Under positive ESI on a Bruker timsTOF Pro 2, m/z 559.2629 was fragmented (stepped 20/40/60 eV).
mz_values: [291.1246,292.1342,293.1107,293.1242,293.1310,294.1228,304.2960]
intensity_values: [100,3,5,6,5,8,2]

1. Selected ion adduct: [2M+Na]+
2. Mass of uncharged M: 268.1358
3. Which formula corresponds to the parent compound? C12H20N4OS
